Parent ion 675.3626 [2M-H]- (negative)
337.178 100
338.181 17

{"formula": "C18H22N6O", "instrument": "Bruker timsTOF Pro 2", "collision_energy": "20 eV", "ccs": "260.8"}
